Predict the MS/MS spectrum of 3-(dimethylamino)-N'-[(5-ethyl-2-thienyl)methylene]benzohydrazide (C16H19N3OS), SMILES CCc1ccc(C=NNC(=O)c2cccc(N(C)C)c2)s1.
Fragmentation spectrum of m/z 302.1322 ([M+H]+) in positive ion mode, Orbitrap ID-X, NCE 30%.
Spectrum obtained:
62.0180:766 122.0957:123[C8H12N+] 138.0365:999[C7H8NS+] 147.0909:186[C9H11N2+] 148.0750:696[C9H10NO+] 150.0781:380[C8H10N2O+] 165.1018:123[C9H13N2O+] 190.0971:139[C10H12N3O+] 302.1319:773[C16H20N3OS+]
